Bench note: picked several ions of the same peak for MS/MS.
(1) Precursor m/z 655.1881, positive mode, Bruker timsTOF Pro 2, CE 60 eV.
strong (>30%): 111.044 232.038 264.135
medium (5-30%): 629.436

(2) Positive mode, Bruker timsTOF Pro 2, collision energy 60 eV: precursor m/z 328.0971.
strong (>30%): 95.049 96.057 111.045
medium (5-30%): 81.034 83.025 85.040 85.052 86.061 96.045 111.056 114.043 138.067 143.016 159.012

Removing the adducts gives 327.0904 from 655.1881 as [2M+H]+, 327.0898 from 328.0971 as [M+H]+.
formula	C13H17N3O5S
fragments	from the [2M+H]+ precursor, 232.038 C7H10N3O4S+
smiles	Cc1cc(S(=O)(=O)N2CCOC(c3nnc(C)o3)C2)c(C)o1
name	4-[(2,5-dimethylfuran-3-yl)sulfonyl]-2-(5-methyl-1,3,4-oxadiazol-2-yl)morpholine
